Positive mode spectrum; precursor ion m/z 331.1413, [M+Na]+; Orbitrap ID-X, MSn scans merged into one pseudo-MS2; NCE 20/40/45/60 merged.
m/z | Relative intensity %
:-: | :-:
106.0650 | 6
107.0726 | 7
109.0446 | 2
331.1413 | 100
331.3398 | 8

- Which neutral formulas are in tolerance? C9H18F2N8O2 (0.0 ppm), C19H20N2O2 (-1.3 ppm), C10H22FN6O2P (-1.7 ppm), C12H17FN8O (+3.7 ppm); 13 CHNOPSFCl formulas within 5 ppm
- Which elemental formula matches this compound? C19H20N2O2
- Assign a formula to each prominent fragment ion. 107.0726 C7H9N+, 106.0650 C7H8N+
- What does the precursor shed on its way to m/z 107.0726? C12H11NNaO2
- Can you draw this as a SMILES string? O=C(CCc1ccccc1)Nc1cccc(N2CCCC2=O)c1
- Which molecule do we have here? N-[3-(2-oxopyrrolidin-1-yl)phenyl]-3-phenylpropanamide
